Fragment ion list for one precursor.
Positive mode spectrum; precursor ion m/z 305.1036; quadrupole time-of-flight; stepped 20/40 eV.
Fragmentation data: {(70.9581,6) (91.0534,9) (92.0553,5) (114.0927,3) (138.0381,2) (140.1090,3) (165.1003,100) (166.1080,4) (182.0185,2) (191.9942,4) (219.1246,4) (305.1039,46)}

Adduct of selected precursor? [M+Na]+. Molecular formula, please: C12H18N4O2S. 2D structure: CC(=O)N1CCCN(C(=O)Nc2nc(C)cs2)CC1.
